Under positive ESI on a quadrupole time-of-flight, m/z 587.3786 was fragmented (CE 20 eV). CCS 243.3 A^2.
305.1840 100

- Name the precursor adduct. [2M+Na]+
- Predicted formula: C15H26N2O3
- Which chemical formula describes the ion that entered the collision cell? C30H52N4NaO6+
- Which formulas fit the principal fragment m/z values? 305.1840 C15H26N2NaO3+
